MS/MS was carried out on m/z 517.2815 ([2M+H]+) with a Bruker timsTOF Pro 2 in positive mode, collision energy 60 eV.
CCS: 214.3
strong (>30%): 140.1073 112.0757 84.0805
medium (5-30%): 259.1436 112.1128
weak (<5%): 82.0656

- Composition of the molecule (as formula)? C15H18N2O2
- Which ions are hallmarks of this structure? 84.0805 = tetrahydropyridinium (piperidine type)
- Structure, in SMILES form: c1c(C#N)cccc1OCCCN1CCCCC1=O
